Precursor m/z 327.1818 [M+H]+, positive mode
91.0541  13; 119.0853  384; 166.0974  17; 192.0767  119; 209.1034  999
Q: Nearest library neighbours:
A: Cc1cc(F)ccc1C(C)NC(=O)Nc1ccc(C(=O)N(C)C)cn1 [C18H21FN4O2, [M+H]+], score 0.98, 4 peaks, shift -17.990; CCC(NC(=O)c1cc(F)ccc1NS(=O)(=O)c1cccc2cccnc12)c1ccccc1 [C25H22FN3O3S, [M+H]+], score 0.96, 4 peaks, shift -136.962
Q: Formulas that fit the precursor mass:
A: C18H22N4O2 (+0.8 ppm), C14H27FO7 (+1.4 ppm), C18H30OS2 (+2.2 ppm); 17 CHNOPSFCl formulas within 5 ppm
Q: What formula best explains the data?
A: C18H22N4O2
Q: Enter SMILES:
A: CN(C)C(=O)c1ccnc(NC(=O)NC(C)(C)c2ccccc2)c1
Q: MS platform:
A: Orbitrap ID-X
Q: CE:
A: NCE 20
